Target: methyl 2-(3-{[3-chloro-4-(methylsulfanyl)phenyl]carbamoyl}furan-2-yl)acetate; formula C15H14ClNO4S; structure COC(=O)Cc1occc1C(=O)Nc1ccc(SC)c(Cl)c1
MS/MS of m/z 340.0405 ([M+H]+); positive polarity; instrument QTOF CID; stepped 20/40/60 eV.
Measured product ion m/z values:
strong (>30%): 109.029 139.039
medium (5-30%): 141.058 142.065 167.034 170.060 176.026 177.034 198.055 205.029 211.994 233.024 280.020 308.015
weak (<5%): 81.034
Ion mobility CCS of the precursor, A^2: 179.1
